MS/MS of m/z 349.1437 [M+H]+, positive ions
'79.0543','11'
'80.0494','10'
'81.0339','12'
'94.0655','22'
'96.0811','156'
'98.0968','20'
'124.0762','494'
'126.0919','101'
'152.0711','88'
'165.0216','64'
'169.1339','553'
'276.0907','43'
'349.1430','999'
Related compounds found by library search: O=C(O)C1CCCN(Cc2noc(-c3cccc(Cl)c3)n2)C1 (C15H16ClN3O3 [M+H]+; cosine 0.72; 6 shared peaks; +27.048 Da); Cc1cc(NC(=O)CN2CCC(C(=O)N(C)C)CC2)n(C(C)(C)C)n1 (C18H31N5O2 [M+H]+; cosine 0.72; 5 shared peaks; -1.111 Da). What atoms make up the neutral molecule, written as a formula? C17H21ClN4O2. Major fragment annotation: 169.1339 C9H17N2O+, 124.0762 C7H10NO+, 96.0811 C6H10N+. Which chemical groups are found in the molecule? amide, tertiary amine, nitrile, benzene ring, piperidine, aryl chloride. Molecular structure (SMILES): CN(C)C(=O)C1CCCN(CC(=O)Nc2ccc(C#N)c(Cl)c2)C1. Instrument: Bruker timsTOF Pro 2. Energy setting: stepped 20/40/60 eV. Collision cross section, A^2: 193.2.
